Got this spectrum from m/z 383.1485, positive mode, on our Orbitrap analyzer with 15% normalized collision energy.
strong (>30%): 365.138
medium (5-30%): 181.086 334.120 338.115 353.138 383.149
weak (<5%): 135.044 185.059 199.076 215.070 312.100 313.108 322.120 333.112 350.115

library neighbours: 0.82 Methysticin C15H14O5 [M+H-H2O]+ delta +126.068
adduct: [M+H-2H2O]+
candidate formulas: C22H26O8 (-1.0 ppm), C13H28F2N6O3S2 (-2.1 ppm), C12H28Cl2N8O4 (+3.1 ppm); 82 CHNOPSFCl formulas within 5 ppm
formula: C22H26O8
neutral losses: H2O (water) to 365.138; CH2O (formaldehyde) to 353.138
class: Aryltetralin lignans
groups: alcohol; methoxy; benzene ring
smiles: COc1cc(C2c3cc4c(cc3C(O)C(CO)C2CO)OCO4)cc(OC)c1OC
name: Picropodophyllol
